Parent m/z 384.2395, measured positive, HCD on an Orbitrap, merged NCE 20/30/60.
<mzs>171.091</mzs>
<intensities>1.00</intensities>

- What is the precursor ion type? [M+NH4]+
- Candidate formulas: C21H26N4O2 (+0.3 ppm), C13H30N6O4S (+2.0 ppm), C20H30O6 (+3.9 ppm); 22 CHNOPSFCl formulas within 5 ppm
- What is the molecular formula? C21H26N4O2
- Top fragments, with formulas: 171.091 C11H11N2+
- Compute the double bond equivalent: 11
- Give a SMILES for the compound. c1ccccc1-n1c(CNC(=O)N2CC3CC4CC3C2C4OC)cnc1C
